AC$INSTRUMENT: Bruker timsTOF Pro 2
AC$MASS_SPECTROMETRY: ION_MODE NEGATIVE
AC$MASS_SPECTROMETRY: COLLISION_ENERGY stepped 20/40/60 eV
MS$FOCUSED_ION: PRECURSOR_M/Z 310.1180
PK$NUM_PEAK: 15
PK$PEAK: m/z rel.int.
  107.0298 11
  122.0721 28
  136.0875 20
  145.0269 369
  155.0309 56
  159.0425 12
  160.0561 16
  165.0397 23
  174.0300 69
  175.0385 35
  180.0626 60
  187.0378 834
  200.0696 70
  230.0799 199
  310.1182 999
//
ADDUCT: [M-H]-
FRAGMENTS: 230.0799 C11H11F3NO-, 200.0696 C10H9F3N-, 187.0378 C9H6F3O-, 180.0626 C10H8F2N-, 175.0385 C8H6F3O-, 155.0309 C8H5F2O-, 145.0269 C7H4F3-
FORMULA: C15H16F3N3O
RDBE: 8
SMILES: FC(F)(F)c1ccc(C2CN(Cc3c[nH]cn3)CCO2)cc1
NAME: 4-[(1H-imidazol-4-yl)methyl]-2-[4-(trifluoromethyl)phenyl]morpholine
